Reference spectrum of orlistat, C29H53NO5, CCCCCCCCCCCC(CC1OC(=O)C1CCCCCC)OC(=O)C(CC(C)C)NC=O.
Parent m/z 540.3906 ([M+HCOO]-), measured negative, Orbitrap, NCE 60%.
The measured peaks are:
44.9977 100
158.0814 74
140.0710 40
